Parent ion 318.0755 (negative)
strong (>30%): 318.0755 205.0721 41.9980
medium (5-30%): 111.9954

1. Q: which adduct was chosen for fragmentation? [M-H]-
2. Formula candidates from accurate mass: C10H12F3N7S (+0.2 ppm), C20H14FNS (-1.0 ppm), C11H20ClF2NO3S (+2.3 ppm), C14H14ClN5O2 (-2.6 ppm), C15H17N3OS2 (+4.6 ppm); 37 CHNOPSFCl formulas within 5 ppm
3. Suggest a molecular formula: C14H14ClN5O2
4. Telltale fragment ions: 41.9980 = cyanate
5. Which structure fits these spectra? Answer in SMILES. O=C(NCCCNC(=O)c1cccnc1Cl)c1cnccn1
6. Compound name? N-[3-[(2-chloropyridine-3-carbonyl)amino]propyl]pyrazine-2-carboxamide
7. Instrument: Orbitrap ID-X
8. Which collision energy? NCE 20%
